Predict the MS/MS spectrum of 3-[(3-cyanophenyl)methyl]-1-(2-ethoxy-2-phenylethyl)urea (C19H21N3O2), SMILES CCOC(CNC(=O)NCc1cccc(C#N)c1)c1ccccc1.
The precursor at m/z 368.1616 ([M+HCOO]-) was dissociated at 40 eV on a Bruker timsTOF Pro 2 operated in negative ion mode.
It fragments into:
mass	relative abundance
102.035	34
116.050	9
118.065	100
131.063	13
157.040	3
174.063	3
174.067	6
